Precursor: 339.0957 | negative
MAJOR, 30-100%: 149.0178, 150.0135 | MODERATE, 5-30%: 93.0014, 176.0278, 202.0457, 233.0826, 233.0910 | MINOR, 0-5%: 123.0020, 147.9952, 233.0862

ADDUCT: [M-H]-
CANDIDATE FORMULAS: C14H20N4O2S2 (+0.6 ppm), C24H17Cl (+3.2 ppm), C15H20ClF3O3 (-6.9 ppm); 89 CHNOPSFCl formulas within 10 ppm
FORMULA: C14H20N4O2S2
FRAGMENTS: 202.0457 C10H8N3S-, 176.0278 C8H6N3S-, 150.0135 C6H4N3S-, 149.0178 C7H5N2S-, 93.0014 C2H5O2S-
SMILES: CS(=O)(=O)CCN1CCC(Nc2ncnc3ccsc23)CC1
NAME: 1-(2-methanesulfonylethyl)-N-{thieno[3,2-d]pyrimidin-4-yl}piperidin-4-amine
INSTRUMENT: Bruker timsTOF Pro 2
COLLISION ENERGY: 60 eV
CCS: 183.6
